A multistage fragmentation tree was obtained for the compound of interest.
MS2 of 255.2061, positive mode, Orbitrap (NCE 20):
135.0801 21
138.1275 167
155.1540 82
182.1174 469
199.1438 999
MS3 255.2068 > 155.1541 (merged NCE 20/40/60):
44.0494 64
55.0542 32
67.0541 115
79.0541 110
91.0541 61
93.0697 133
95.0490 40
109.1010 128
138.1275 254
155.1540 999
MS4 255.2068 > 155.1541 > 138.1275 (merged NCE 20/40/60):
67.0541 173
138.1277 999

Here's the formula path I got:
C14H27N2O2+ -(C5H8O2)-> C9H19N2+ -(H3N)-> C9H16N+
Ionization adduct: [M+H]+. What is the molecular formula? C14H26N2O2. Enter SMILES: CC(C)(C)OC(=O)N1CCC2(CCC(N)C2)CC1.
